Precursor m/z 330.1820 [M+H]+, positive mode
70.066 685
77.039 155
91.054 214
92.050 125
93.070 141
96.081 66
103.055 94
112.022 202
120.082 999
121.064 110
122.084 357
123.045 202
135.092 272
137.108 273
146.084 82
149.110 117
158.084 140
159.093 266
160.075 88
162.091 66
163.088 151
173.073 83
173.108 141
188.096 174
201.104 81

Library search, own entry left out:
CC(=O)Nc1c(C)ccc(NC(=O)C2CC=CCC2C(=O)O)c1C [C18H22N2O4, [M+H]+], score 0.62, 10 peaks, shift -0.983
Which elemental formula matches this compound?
C18H23N3O3
Which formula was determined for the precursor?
C18H24N3O3+
Substructures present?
amide; lactam; benzene ring
Predicted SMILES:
CC(=O)Nc1c(C)ccc(NC(=O)C2CC(=O)N(C3CC3)C2)c1C
MS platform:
Bruker timsTOF Pro 2
Which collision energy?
60 eV
Collision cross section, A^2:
171.9
